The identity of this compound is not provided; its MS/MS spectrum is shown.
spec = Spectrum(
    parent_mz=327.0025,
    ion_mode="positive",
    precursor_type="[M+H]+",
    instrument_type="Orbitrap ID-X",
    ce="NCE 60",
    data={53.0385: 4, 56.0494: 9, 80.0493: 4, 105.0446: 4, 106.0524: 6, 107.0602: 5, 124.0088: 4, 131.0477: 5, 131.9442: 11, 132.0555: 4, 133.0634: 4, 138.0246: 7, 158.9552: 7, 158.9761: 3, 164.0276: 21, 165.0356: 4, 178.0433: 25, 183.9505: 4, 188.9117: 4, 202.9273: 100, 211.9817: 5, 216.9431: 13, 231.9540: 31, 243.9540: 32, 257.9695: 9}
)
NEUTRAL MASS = 325.9949
FORMULA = C10H11BrN6S
RDBE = 8
GROUPS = aniline nitrogen, thioether, pyrimidine, aryl bromide
SMILES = CSc1ncc(Br)c(N2CC(n3nccn3)C2)n1
